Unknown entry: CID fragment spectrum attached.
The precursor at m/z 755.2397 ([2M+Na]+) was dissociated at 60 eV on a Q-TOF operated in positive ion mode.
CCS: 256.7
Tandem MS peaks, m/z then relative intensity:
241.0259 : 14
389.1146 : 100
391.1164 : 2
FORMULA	C17H22N2O5S
GROUPS	amide; methoxy; sulfonamide; benzene ring; furan
SMILES	COCC(C)(NC(=O)c1ccc(CNS(C)(=O)=O)o1)c1ccccc1
